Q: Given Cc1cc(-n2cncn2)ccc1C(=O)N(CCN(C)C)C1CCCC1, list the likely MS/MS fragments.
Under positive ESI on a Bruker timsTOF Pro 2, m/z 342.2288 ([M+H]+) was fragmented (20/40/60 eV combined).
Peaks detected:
high, above 30% of base peak: 186.0670 [C10H8N3O+] 229.1089 [C12H13N4O+] 297.1715 [C17H21N4O+]
mid, 5-30%: 104.0503 [C7H6N+] 132.0453 158.0719 [C9H8N3+] 159.0562 342.2291 [C19H28N5O+]
